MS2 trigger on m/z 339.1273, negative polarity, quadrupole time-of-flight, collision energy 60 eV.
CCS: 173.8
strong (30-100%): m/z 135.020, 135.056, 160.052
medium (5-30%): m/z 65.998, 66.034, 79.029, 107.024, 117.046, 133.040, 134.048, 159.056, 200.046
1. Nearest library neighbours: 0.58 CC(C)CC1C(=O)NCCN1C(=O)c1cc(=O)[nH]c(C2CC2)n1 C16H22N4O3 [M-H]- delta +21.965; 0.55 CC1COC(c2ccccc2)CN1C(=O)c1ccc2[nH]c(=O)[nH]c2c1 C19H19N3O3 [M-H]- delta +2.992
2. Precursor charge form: [M-H]-
3. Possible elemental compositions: C15H18F2N4O3 (-0.4 ppm), C18H20N4OS (-3.5 ppm), C13H20N6O3S (+8.3 ppm), C15H18F6N2 (-8.4 ppm), C11H22F2N6S2 (+8.9 ppm); 59 CHNOPSFCl formulas within 10 ppm
4. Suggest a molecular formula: C15H18F2N4O3
5. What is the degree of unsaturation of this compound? 8
6. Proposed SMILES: O=C(c1cc(=O)[nH]c(C2CC2)n1)N1CCCCNC(=O)C(F)(F)C1
7. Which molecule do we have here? 5-(2-cyclopropyl-6-oxo-1,6-dihydropyrimidine-4-carbonyl)-3,3-difluoro-1,5-diazonan-2-one
